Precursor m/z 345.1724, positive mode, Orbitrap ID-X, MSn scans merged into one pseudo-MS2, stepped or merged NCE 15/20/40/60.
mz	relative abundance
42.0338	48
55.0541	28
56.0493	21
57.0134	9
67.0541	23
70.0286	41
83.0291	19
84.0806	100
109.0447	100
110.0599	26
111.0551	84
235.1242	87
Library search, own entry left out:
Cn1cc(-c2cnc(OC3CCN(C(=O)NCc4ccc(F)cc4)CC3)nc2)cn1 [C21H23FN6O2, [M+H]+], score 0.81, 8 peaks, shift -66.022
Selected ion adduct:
[M+H]+
Candidate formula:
C18H21FN4O2
What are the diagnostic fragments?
109.0447 = fluorobenzyl, 84.0806 = tetrahydropyridinium (piperidine type)
Annotated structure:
Cc1nccc(OC2CCN(C(=O)NCc3ccc(F)cc3)CC2)n1
